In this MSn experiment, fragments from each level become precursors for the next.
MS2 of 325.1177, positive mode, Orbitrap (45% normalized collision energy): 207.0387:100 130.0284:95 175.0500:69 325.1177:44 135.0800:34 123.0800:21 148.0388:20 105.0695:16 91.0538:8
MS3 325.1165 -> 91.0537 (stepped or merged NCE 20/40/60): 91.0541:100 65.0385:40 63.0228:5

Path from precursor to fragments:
C18H17N2O4+ -(C11H10N2O4)-> C7H7+
{"adduct": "[M+H]+", "formula": "C18H16N2O4", "smiles": "Cc1cc(C)cc(OCC(=O)NN2C(=O)c3ccccc3C2=O)c1"}
